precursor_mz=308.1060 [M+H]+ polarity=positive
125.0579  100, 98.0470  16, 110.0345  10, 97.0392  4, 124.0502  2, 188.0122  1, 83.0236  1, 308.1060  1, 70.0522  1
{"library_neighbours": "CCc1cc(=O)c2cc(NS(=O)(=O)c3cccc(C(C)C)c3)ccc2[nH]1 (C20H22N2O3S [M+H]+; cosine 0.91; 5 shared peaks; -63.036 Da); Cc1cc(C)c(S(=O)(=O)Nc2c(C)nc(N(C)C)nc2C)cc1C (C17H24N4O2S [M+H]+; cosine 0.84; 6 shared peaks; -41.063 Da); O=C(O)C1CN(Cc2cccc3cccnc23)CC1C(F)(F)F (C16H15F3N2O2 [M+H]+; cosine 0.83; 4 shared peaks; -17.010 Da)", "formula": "C14H17N3O3S", "fragments": "125.0579 C5H7N3O+, 110.0345 C4H4N3O+, 97.0392 C4H5N2O+", "smiles": "COc1ncc(NS(=O)(=O)c2c(C)cc(C)cc2C)cn1", "instrument": "Orbitrap ID-X", "collision_energy": "45% (normalized)"}
